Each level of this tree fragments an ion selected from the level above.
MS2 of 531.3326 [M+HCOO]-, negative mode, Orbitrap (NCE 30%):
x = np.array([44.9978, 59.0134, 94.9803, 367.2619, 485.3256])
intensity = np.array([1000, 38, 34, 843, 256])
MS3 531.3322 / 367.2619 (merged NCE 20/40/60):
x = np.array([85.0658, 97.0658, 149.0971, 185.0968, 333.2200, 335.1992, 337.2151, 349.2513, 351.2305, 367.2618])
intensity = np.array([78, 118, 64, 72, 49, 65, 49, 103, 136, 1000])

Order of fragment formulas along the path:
C31H47O7-, minus C6H12O5 gives C25H35O2-
Q: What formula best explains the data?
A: C30H46O5
Q: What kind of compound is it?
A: Triterpenoids
Q: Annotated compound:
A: 11-Anhydro-16-oxoalisol A
Q: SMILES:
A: CC(CC(O)C(O)C(C)(C)O)C1=C2C=CC3C4(C)CCC(=O)C(C)(C)C4CCC3(C)C2(C)CC1=O
